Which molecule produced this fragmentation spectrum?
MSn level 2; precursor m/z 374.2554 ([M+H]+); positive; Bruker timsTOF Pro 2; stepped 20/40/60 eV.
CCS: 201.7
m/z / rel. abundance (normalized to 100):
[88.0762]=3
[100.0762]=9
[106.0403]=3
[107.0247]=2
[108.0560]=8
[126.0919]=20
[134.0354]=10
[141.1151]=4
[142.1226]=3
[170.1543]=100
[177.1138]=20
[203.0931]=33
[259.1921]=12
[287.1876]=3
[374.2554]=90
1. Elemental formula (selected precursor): C20H32N5O2+
2. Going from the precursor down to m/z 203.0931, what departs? C10H21NO
3. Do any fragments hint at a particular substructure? 100.0762 = methylene-morpholinium
4. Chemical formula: C20H31N5O2
5. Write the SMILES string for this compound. CC(C)c1nnc2ccc(NC(=O)C(C(CC)CC)N3CCOCC3)cn12
6. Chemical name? 3-ethyl-2-(morpholin-4-yl)-N-[3-(propan-2-yl)-[1,2,4]triazolo[4,3-a]pyridin-6-yl]pentanamide
